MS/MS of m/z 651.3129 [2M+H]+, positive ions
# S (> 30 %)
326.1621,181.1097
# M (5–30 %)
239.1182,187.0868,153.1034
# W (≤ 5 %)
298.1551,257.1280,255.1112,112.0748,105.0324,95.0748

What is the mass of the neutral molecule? 325.1539
Predicted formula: C17H19N5O2
Substructure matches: alcohol; tertiary amine; benzene ring; pyrrolidine
Top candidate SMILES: c1ccccc1-c1cc(CN2CCC(O)(Cn3ccnn3)C2)no1
Name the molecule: 1-[(5-phenyl-1,2-oxazol-3-yl)methyl]-3-[(1H-1,2,3-triazol-1-yl)methyl]pyrrolidin-3-ol
MS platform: Bruker timsTOF Pro 2
Collision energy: 40 eV
CCS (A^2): 242.5
